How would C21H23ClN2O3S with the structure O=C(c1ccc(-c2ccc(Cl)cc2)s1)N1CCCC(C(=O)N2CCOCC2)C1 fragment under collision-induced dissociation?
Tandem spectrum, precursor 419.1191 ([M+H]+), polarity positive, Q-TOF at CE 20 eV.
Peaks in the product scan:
high (above 30% of base peak): 220.983 [C11H6ClOS+], 225.124 [C11H17N2O3+], 419.121 [C21H24ClN2O3S+]
mid (5-30%): 182.118 [C10H16NO2+]
low (below 5%): 181.134 [C10H17N2O+], 197.129 [C10H17N2O2+], 332.051 [C17H15ClNO2S+]
CCS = 204.7
